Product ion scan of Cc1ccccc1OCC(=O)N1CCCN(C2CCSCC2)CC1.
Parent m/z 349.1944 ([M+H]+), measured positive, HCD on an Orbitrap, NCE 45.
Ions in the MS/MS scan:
mass: 58.995, 67.054, 99.068, 100.075, 101.042, 101.107, 121.064, 156.084, 174.102, 201.142, 206.117, 249.160
int: 281, 198, 203, 112, 999, 140, 220, 160, 193, 116, 424, 169
